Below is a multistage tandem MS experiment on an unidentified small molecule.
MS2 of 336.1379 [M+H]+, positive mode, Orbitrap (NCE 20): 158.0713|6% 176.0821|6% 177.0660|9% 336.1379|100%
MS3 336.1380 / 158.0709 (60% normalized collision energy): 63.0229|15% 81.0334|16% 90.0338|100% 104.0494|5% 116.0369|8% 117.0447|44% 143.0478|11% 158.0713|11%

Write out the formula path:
C16H22N3O3S+, minus C7H14O3S gives C9H8N3+
Formula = C16H21N3O3S
Smiles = Cn1cnc2cc(C(=O)NS(=O)(=O)CC3CCCCC3)ccc21
